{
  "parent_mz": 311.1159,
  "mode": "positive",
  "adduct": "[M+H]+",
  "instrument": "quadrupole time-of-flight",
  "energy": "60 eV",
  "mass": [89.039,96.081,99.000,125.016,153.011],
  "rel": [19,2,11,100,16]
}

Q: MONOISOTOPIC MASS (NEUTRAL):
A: 310.1084
Q: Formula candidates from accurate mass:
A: C15H19ClN2O3 (+0.7 ppm), C11H17F3N4OS (+3.6 ppm), C13H24ClO4P (-4.7 ppm); 44 CHNOPSFCl formulas within 10 ppm
Q: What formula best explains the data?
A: C15H19ClN2O3
Q: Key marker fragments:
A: 125.016 = chlorobenzyl
Q: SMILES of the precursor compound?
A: Cc1c(Cl)cccc1C(=O)N1CCCC(O)(CC(N)=O)C1
